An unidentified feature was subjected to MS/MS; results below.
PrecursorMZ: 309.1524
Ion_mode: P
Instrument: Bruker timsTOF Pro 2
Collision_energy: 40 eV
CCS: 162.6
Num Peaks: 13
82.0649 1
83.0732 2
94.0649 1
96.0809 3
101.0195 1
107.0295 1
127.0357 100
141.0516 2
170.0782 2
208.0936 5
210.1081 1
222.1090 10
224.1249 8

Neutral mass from [M+H]+: 309.1524 - 1.0073 = 308.1451 Da.
Of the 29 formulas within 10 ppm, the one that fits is C15H18F2N4O (+0.8 ppm, RDBE 8).
Fragment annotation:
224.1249 C13H16F2N+, loss of C2H3N3O
222.1090 C13H14F2N+, loss of C2H5N3O
208.0936 C12H12F2N+, loss of C3H7N3O
127.0357 C7H5F2+, loss of C8H14N4O
96.0809 C6H10N+, loss of C9H9F2N3O
Possible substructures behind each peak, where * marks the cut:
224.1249 *CC1(*)CCCN(Cc2cccc(F)c2F)C1
222.1090 *CC1(*)CCCN(Cc2cccc(F)c2F)C1
208.0936 *C1(*)CCCN(Cc2cccc(F)c2F)C1
127.0357 *Cc1cccc(F)c1F
Answer: C15H18F2N4O, C1(O)(Cn2ccnn2)CCCN(Cc2cccc(F)c2F)C1
This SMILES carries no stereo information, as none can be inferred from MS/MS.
